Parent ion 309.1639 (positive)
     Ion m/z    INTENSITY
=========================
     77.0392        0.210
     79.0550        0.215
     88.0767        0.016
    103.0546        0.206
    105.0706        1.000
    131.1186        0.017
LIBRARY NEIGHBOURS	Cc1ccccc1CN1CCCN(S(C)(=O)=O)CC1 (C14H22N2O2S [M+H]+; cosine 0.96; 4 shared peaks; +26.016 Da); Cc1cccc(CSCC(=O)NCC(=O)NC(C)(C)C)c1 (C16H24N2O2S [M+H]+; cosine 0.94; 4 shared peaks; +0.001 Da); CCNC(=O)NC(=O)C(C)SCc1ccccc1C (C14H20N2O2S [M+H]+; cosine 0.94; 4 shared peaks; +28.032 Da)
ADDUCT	[M+H]+
CANDIDATE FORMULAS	C16H24N2O2S (+2.5 ppm), C21H21FO (-3.3 ppm), C8H20F4N6O2 (-5.7 ppm), C13H20N6O3 (-9.9 ppm); 27 CHNOPSFCl formulas within 10 ppm
FORMULA	C16H24N2O2S
PRECURSOR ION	C16H25N2O2S+
FRAGMENTS	105.0706 C8H9+, 103.0546 C8H7+, 79.0550 C6H7+, 77.0392 C6H5+
SMILES	Cc1ccc(CSCC(=O)N2CCN(CCO)CC2)cc1
INSTRUMENT	Bruker timsTOF Pro 2
COLLISION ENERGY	60 eV
CCS	167.5
